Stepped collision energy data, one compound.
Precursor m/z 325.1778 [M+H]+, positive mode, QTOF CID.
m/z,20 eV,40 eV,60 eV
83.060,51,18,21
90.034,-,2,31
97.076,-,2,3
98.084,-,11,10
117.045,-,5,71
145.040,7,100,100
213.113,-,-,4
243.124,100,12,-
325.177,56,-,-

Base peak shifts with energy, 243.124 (C13H15N4O+) first, then 145.040 (C8H5N2O+) at the top of the ramp.
fragments	243.124 C13H15N4O+, 145.040 C8H5N2O+, 117.045 C7H5N2+, 98.084 C5H10N2+, 90.034 C6H4N+, 83.060 C4H7N2+
formula	C17H20N6O
name	7-[4-methyl-3-(1-methyl-1H-imidazol-2-yl)piperazine-1-carbonyl]-1H-indazole
smiles	CN1CCN(C(=O)c2cccc3cn[nH]c23)CC1c1nccn1C
